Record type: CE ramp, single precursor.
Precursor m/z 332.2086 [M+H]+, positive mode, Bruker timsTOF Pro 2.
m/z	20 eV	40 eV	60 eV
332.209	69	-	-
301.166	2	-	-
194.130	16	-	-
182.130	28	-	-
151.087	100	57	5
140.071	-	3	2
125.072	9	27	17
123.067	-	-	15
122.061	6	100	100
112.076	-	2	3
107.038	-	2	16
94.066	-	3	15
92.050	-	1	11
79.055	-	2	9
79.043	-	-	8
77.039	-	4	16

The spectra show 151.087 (C8H11N2O+) as the strongest signal at low energy, with 122.061 (C7H8NO+) taking its place at high energy.
FRAGMENTS: 194.130 C10H16N3O+; 182.130 C9H16N3O+; 151.087 C8H11N2O+; 125.072 C6H9N2O+; 122.061 C7H8NO+; 94.066 C6H8N+; 92.050 C6H6N+; 77.039 C6H5+
FORMULA: C17H25N5O2
SMILES: COc1cccc(CNCC2OCCN(C)C2c2ccnn2C)n1
